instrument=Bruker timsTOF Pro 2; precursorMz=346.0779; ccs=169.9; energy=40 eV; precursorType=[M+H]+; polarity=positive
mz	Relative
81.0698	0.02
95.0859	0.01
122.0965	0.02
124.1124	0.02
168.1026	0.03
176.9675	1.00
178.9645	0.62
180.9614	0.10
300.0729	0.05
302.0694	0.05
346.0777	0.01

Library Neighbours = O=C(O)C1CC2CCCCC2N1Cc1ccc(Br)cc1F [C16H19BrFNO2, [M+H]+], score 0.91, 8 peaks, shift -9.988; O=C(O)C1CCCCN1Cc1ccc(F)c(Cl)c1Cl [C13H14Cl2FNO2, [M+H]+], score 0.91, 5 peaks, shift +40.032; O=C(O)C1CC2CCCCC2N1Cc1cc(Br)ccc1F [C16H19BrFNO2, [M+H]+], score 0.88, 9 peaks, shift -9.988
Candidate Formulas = C16H18Cl2FNO2 (+2.2 ppm), C12H16N3O7P (-5.7 ppm), C13H22Cl2FNO2S (-7.6 ppm); 91 CHNOPSFCl formulas within 10 ppm
Formula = C16H18Cl2FNO2
Precursor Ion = C16H19Cl2FNO2+
Fragments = 300.0729 C15H17Cl2FN+; 176.9675 C7H4Cl2F+
Rdbe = 7
Smiles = O=C(O)C1CC2CCCCC2N1Cc1ccc(F)c(Cl)c1Cl
